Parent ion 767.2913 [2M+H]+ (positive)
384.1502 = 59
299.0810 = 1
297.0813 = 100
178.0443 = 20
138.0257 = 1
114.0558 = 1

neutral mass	383.1416
formula	C19H21N5O2S
fragments	297.0813 C15H13N4OS+; 178.0443 C8H8N3S+
smiles	Cn1cc(-c2csc(CNc3ccc(C(=O)N4CCOCC4)cc3)n2)cn1
name	N-{[4-(1-methyl-1H-pyrazol-4-yl)-1,3-thiazol-2-yl]methyl}-4-(morpholine-4-carbonyl)aniline
instrument	Bruker timsTOF Pro 2
collision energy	20/40/60 eV combined
ccs	264.8
